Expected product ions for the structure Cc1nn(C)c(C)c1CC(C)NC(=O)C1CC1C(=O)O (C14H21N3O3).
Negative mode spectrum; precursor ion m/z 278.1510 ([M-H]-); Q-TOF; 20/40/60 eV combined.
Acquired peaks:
over 30%	278.1517,234.1618
5 to 30%	110.0614,84.0453
up to 5%	83.0507
Collision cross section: 167.5
